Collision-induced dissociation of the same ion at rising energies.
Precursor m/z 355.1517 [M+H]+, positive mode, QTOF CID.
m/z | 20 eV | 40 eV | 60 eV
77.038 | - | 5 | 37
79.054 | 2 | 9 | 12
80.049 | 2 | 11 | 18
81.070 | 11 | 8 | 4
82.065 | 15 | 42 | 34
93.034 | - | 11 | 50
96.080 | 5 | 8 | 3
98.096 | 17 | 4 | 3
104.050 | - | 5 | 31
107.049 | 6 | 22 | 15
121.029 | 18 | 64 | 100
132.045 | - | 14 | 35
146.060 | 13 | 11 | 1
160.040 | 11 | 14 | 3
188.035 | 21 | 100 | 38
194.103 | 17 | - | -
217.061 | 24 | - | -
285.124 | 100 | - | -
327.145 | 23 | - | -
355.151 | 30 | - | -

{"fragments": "285.124 C16H17N2O3+, 217.061 C11H9N2O3+, 194.103 C8H12N5O+, 188.035 C10H6NO3+, 160.040 C9H6NO2+, 146.060 C9H8NO+, 132.045 C8H6NO+, 107.049 C7H7O+", "formula": "C17H18N6O3", "smiles": "O=C(c1cc(-c2cccc(O)c2)on1)N1CCC(Cc2nnn[nH]2)CC1"}
